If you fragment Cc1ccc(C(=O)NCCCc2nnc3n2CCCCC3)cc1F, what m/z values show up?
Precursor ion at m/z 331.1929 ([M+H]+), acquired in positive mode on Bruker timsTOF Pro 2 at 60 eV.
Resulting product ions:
83.029 <156>
108.056 <21> <C5H6N3+>
109.045 <999> <C7H6F+>
122.072 <434> <C6H8N3+>
123.079 <252>
136.088 <202>
137.041 <640> <C8H6FO+>
150.103 <34>
178.135 <202>
Collision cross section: 184.3
